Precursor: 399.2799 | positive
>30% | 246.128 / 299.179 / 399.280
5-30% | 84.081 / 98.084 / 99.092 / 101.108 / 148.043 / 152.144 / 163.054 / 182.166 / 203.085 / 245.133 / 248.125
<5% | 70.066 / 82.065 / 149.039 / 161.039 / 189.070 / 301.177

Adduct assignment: [M+H]+
Formula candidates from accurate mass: C20H38N4O2S (+2.7 ppm), C16H38N4O7 (-3.6 ppm), C17H34N8O3 (-6.9 ppm); 33 CHNOPSFCl formulas within 10 ppm
Molecular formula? C20H38N4O2S
Fragment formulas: 299.179 C15H27N2O2S+; 182.166 C10H20N3+; 98.084 C5H10N2+
Single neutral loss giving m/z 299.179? C5H12N2
In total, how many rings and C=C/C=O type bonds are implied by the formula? 4
What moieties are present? tertiary amine, sulfonamide, piperidine, piperazine
Any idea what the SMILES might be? N1(C)CCN(C2CCN(S(=O)(=O)N3CCC4(CCCCC4)CC3)CC2)CC1
What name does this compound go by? 3-{[4-(4-methylpiperazin-1-yl)piperidin-1-yl]sulfonyl}-3-azaspiro[5.5]undecane
Which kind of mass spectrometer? Bruker timsTOF Pro 2
CE: 40 eV
Collision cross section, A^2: 198.8
